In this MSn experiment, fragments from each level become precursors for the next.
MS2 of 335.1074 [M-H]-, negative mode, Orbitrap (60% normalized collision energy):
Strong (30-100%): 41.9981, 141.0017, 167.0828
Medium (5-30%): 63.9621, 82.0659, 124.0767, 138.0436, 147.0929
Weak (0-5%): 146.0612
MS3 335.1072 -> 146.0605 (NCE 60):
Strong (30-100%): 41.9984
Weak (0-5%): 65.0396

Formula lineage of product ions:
C16H19N2O4S- -(C7H11NO3S)-> C9H8NO-
1. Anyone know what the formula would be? C16H20N2O4S
2. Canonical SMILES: CNC(=O)C1(NC(=O)C2Cc3ccccc3S2(=O)=O)CCCC1
